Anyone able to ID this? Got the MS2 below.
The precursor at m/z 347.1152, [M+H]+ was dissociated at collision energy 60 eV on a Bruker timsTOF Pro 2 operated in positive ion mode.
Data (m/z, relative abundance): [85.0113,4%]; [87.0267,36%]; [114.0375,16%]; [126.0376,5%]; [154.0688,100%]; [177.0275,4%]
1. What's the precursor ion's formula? C14H18F3N4OS+
2. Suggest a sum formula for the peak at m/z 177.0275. C6H4F3N2O+
3. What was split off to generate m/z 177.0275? C8H14N2S
4. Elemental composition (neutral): C14H17F3N4OS
5. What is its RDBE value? 7
6. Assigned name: N-[2-(4,5-dimethyl-1,3-thiazol-2-yl)propan-2-yl]-1-(2,2,2-trifluoroethyl)-1H-pyrazole-3-carboxamide
7. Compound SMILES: Cc1nc(C(C)(C)NC(=O)c2ccn(CC(F)(F)F)n2)sc1C
